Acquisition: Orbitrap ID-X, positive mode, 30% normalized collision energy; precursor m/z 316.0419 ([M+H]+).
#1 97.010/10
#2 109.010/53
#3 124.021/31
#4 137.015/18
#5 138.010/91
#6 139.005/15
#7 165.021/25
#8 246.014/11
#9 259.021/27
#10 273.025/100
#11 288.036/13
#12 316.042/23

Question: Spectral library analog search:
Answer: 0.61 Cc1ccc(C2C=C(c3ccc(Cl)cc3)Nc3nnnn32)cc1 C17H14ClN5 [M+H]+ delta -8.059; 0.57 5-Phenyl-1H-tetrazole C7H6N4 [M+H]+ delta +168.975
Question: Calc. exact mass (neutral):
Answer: 315.0345
Question: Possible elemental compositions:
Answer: C14H10ClN5S (+0.3 ppm), C11H13N3O4S2 (-0.4 ppm), C11H17Cl2FNO2P (-3.7 ppm); 32 CHNOPSFCl formulas within 5 ppm
Question: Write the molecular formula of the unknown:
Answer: C14H10ClN5S
Question: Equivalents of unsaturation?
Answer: 12
Question: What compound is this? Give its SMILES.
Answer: Clc1ccc(C2C=C(c3cccs3)Nc3nnnn32)cc1
